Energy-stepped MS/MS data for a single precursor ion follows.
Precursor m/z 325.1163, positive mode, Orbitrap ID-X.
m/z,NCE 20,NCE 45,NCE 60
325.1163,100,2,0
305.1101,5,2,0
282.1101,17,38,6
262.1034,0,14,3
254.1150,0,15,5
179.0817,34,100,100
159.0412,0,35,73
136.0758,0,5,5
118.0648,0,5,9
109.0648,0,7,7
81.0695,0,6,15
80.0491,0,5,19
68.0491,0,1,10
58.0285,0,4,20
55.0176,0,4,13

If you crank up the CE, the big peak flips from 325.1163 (C16H16F3N2O2+) to 179.0817 (C9H11N2O2+).
Adduct: [M+H]+
Fragments: 282.1101 C15H15F3NO+; 262.1034 C15H14F2NO+; 254.1150 C14H15F3N+; 179.0817 C9H11N2O2+; 159.0412 C8H6F3+; 81.0695 C6H9+; 80.0491 C5H6N+; 58.0285 C2H4NO+
Formula: C16H15F3N2O2
Smiles: FC(F)(F)c1cccc(C2NC(=O)N(C)C3=C2C(=O)CCC3)c1
